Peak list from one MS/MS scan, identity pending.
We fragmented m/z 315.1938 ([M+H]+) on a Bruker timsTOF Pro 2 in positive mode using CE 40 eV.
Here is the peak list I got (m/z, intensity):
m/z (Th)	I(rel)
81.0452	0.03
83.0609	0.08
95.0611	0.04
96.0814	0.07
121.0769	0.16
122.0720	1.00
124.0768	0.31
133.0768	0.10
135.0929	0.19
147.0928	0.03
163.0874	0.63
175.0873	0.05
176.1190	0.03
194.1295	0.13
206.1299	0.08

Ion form [M+H]+; neutral M computed as 315.1938 - 1.0073 = 314.1865.
Got 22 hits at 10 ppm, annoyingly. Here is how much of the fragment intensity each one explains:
C13H23FN6O2 -0.4 ppm, 98%
C14H27N4O2P -2.0 ppm, 98%
C16H22N6O +3.2 ppm, 100%
Looks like C16H22N6O is the answer: fragments fit, +3.2 ppm, RDBE 9.
Formulas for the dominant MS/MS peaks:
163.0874 C9H11N2O+, loss of C7H12N4
135.0929 C8H11N2+, loss of C8H12N4O
124.0768 C7H10NO+, loss of C9H13N5
122.0720 C6H8N3+, loss of C10H15N3O
121.0769 C7H9N2+, loss of C9H14N4O
Annotation: Cc1nccc(NCC2CCC(=O)N(C)C2c2nccn2C)n1, C16H22N6O
WARNING: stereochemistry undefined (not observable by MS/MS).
